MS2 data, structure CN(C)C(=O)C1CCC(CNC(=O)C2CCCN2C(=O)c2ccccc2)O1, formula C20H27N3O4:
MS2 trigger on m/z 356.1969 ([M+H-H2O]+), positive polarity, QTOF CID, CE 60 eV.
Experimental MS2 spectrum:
Major (30-100%)	105.034 [C7H5O+],187.087 [C11H11N2O+]
Moderate (5-30%)	77.039 [C6H5+],104.050 [C7H6N+],119.061 [C7H7N2+],130.066 [C9H8N+],142.123 [C8H16NO+],145.040 [C8H5N2O+],159.092 [C10H11N2+],161.071 [C9H9N2O+]
Minor (0-5%)	84.045 [C4H6NO+],91.054,92.049 [C6H6N+],93.058 [C6H7N+],115.056,131.061 [C8H7N2+],132.082 [C9H10N+],145.076 [C9H9N2+],173.072 [C10H9N2O+],215.083 [C12H11N2O2+]
Ion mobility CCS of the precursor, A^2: 191.8
